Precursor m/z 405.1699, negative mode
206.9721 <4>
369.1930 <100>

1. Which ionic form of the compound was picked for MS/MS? [M+Cl]-
2. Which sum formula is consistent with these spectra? C20H26N4O3
3. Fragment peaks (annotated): 369.1930 C20H25N4O3-
4. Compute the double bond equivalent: 10
5. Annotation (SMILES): c12ccc(C(=O)NC3CCN(C(=O)C4CCCCC4)C3)cc1n(C)c(=O)[nH]2
6. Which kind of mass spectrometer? Orbitrap ID-X
7. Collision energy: NCE 15
